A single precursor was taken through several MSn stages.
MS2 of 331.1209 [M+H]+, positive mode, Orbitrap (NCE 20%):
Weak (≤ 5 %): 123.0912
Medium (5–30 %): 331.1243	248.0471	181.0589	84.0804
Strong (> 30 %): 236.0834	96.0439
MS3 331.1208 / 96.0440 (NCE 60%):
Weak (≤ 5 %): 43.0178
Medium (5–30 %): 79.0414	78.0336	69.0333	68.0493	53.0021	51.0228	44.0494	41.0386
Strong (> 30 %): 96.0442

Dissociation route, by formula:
C18H20ClN2O2+, minus C13H14ClNO gives C5H6NO+
1. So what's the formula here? C18H19ClN2O2
2. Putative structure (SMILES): O=C(Cc1ccc(Cl)cc1)N1CCC(Oc2ccncc2)CC1
